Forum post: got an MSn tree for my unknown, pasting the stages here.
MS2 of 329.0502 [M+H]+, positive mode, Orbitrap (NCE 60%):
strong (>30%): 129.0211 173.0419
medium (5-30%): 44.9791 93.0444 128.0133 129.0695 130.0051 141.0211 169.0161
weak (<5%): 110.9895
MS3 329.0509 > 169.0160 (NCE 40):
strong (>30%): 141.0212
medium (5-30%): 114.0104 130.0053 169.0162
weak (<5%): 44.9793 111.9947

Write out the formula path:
C17H14ClN2OS+ -(C10H8S)-> C7H6ClN2O+
formula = C17H13ClN2OS
smiles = O=C(CSc1ccc2ccccc2c1)Nc1ccc(Cl)cn1
